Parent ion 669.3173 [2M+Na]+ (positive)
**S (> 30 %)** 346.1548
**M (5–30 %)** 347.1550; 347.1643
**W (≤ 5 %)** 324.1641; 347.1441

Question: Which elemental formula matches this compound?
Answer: C16H22FN3O3
Question: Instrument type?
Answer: Bruker timsTOF Pro 2
Question: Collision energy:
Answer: 20 eV
Question: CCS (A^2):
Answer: 254.2
